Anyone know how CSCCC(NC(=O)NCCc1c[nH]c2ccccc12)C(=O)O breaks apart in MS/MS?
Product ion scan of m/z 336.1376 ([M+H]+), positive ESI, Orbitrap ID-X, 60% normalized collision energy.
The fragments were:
strong (>30%): 144.080 [C10H10N+] 104.052 [C4H10NS+] 61.010 [C2H5S+] 56.049 [C3H6N+]
medium (5-30%): 133.031 [C5H9O2S+] 117.070 102.055 [C4H8NO2+] 87.026 [C4H7S+]
